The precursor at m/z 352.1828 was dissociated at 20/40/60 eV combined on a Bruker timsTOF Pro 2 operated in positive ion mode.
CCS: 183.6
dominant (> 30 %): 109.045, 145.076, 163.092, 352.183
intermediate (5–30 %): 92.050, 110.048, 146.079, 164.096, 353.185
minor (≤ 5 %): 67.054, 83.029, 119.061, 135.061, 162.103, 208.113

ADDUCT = [M+H]+
DIAGNOSTIC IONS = 109.045 = fluorobenzyl
FORMULA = C21H22FN3O
SMILES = CC(NC(=O)C1(c2ccccc2F)CCCC1)c1nc2ccccc2[nH]1
NAME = N-[(1S)-1-(1H-1,3-benzodiazol-2-yl)ethyl]-1-(2-fluorophenyl)cyclopentane-1-carboxamide
